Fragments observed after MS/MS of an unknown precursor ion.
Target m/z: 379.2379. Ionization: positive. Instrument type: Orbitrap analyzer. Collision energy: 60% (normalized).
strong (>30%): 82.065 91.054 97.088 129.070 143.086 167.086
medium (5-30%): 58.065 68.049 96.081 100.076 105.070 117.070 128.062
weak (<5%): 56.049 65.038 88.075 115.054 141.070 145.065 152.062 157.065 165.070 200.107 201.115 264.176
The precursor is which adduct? [M+H]+
Elemental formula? C24H30N2O2
Canonical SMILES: CCN1CC(CCN2CCOCC2)C(c2ccccc2)(c2ccccc2)C1=O
Compound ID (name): doxapram
